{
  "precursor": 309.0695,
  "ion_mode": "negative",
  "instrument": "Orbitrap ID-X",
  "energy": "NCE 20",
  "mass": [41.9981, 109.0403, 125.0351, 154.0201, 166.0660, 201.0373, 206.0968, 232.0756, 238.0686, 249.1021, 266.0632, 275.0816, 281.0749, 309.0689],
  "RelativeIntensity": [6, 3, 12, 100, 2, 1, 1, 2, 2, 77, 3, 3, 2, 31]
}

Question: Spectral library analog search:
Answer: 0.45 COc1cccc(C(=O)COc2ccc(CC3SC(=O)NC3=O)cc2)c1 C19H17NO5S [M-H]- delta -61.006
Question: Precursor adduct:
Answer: [M-H]-
Question: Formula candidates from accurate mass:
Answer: C15H16FO4P (-0.8 ppm), C14H12F2N2O4 (+0.8 ppm), C16H16ClFO3 (-1.4 ppm), C17H14N2O2S (-2.7 ppm), C11H19ClF4OS (-4.4 ppm); 34 CHNOPSFCl formulas within 5 ppm
Question: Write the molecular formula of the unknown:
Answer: C17H14N2O2S
Question: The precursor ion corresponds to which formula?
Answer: C17H13N2O2S-
Question: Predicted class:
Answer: Benzenoids / Naphthalenes
Question: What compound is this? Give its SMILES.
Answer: Cc1cc(=O)nc(SCC(=O)c2cccc3ccccc23)[nH]1
